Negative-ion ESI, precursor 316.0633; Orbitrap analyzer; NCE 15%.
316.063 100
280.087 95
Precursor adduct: [M+Cl]-. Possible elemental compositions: C9H17FN3O4P (-0.6 ppm), C6H15F4N5OS (+2.0 ppm), C11H15N5O2S (-2.7 ppm), C12H21Cl2NO2 (-3.7 ppm), C19H11N3 (-5.0 ppm); 13 CHNOPSFCl formulas within 5 ppm. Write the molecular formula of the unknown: C11H15N5O2S. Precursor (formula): C11H15ClN5O2S-. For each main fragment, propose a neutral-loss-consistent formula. 280.087 C11H14N5O2S-. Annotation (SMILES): c1nc(NC2CC(NS(C)(=O)=O)C2)c2cc[nH]c2n1.
